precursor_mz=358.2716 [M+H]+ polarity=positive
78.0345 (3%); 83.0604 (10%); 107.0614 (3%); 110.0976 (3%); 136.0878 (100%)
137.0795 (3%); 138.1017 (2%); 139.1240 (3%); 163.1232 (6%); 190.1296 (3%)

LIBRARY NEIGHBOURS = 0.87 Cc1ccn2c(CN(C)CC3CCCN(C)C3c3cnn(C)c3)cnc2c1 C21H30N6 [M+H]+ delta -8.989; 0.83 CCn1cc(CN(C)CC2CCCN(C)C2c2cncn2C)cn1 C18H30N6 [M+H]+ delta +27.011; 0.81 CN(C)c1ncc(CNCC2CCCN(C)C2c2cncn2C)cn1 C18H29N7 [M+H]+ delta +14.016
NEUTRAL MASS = 357.2641
CANDIDATE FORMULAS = C19H31N7 (+0.6 ppm), C16H32FN7O (-2.6 ppm), C18H35N3O4 (+4.4 ppm), C23H35NO2 (-6.9 ppm), C19H36FN3S (+8.2 ppm); 11 CHNOPSFCl formulas within 10 ppm
FORMULA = C19H31N7
FRAGMENTS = 163.1232 C10H15N2+, 139.1240 C8H15N2+, 136.0878 C7H10N3+, 110.0976 C7H12N+, 83.0604 C4H7N2+
SMILES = CN(Cc1cnc(N(C)C)nc1)CC1CCCN(C)C1c1cncn1C
INSTRUMENT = Bruker timsTOF Pro 2
COLLISION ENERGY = 40 eV
CCS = 270.5
